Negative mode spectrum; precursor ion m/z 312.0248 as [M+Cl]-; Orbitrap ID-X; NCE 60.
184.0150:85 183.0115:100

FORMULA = C9H15N3O3S2
SMILES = C1CCC(O)CC1Nc1ncc(S(N)(=O)=O)s1
